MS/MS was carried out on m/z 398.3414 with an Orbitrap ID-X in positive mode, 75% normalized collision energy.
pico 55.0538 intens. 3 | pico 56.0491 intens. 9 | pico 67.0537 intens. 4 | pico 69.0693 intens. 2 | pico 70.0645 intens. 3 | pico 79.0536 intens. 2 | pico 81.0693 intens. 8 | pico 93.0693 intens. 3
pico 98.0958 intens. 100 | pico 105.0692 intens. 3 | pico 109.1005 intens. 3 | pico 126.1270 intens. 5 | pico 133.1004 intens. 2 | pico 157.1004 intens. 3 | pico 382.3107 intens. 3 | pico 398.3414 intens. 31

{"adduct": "[M+H]+", "neutral_mass": "397.3345", "formula": "C27H43NO", "fragments": "126.1270 C8H16N+; 98.0958 C6H12N+; 81.0693 C6H9+; 67.0537 C5H7+; 56.0491 C3H6N+", "smiles": "CC1CCC2C(C)C3C(CC4C5CC=C6CC(O)CCC6(C)C5CCC43C)N2C1", "name": "Solanidine", "reported_from": "Solanum tuberosum, Veratrum taliense and others"}
